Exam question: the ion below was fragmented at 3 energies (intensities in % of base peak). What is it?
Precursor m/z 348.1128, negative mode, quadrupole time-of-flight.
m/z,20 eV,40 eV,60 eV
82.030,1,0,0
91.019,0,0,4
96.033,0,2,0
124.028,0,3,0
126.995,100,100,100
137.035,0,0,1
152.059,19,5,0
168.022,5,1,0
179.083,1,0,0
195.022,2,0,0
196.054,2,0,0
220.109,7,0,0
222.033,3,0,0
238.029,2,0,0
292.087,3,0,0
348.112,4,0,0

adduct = [M-H]-
fragments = 126.995 C6H4ClO-
formula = C17H20ClN3O3
smiles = CCc1onc(C)c1NC(=O)N1CCC(Oc2ccccc2Cl)C1
